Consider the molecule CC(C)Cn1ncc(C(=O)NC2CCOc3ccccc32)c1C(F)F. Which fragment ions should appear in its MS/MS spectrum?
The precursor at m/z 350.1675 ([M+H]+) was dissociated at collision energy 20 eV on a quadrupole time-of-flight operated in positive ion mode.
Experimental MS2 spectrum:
105.070 4 / 133.065 100 / 198.104 18 / 218.111 18
Ion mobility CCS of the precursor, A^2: 180.4
